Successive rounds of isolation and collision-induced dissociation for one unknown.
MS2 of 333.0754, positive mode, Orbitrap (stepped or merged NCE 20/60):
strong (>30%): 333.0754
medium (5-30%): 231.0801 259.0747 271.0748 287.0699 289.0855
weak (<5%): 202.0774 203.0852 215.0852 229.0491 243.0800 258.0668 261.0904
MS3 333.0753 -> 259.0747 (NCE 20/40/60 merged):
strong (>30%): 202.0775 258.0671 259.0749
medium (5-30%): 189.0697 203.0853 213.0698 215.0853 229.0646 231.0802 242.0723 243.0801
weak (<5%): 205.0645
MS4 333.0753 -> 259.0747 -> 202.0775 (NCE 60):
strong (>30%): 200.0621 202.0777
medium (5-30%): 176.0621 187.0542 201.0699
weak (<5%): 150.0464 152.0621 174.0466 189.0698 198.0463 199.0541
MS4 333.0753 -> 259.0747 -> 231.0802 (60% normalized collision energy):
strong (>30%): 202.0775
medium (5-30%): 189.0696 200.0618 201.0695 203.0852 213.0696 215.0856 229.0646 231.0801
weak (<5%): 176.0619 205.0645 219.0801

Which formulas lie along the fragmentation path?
C20H13O5+ -(C2H2O3)-> C18H11O2+ -(CO)-> C17H11O+
Adduct: [M+H]+
Formula: C20H12O5
Smiles: c12ccc(O)cc1Oc1cc(O)ccc1C21OC(=O)c2ccccc21
Name: fluorescein
